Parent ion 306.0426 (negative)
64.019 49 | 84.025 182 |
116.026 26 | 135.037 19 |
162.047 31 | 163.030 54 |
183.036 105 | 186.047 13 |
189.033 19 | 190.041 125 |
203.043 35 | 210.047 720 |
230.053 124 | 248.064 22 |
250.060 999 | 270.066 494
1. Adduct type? [M+Cl]-
2. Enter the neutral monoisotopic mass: 271.0733
3. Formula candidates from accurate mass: C12H9F4N3 (-0.2 ppm), C7H15F2N5S2 (-1.8 ppm), C9H13N5O3S (-2.6 ppm), C9H16ClF2N3S (+3.9 ppm); 14 CHNOPSFCl formulas within 5 ppm
4. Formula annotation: C12H9F4N3
5. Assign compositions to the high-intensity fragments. 270.066 C12H8F4N3-; 250.060 C12H7F3N3-; 210.047 C12H5FN3-
6. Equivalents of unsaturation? 8
7. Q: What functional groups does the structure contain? benzene ring, pyrimidine, trifluoromethyl, aryl fluoride
8. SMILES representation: Fc1ccc2ncnc(NC3CC3C(F)(F)F)c2c1
9. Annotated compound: 6-fluoro-N-[(1R,2R)-2-(trifluoromethyl)cyclopropyl]quinazolin-4-amine
10. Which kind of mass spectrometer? Orbitrap ID-X, MSn scans merged into one pseudo-MS2
11. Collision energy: stepped or merged NCE 15/20/40/60
